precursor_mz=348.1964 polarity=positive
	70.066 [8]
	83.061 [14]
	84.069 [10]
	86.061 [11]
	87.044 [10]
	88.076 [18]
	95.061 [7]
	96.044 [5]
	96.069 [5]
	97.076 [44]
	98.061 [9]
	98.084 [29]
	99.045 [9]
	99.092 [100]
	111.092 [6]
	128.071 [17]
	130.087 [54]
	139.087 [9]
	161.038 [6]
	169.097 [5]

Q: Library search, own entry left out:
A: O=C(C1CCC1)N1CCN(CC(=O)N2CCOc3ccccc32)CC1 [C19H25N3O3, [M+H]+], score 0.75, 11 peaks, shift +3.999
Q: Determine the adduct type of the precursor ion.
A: [M+H]+
Q: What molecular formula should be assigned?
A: C15H29N3O4S
Q: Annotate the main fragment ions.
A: 130.087 C6H12NO2+, 128.071 C6H10NO2+, 99.092 C5H11N2+, 98.084 C5H10N2+, 97.076 C5H9N2+, 88.076 C4H10NO+, 86.061 C4H8NO+, 83.061 C4H7N2+
Q: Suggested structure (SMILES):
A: C(CN1CCN(S(=O)(=O)N(C)C2CCCCC2)CC1)C(=O)OC
Q: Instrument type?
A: Bruker timsTOF Pro 2
Q: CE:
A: 60 eV
Q: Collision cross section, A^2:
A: 184.7
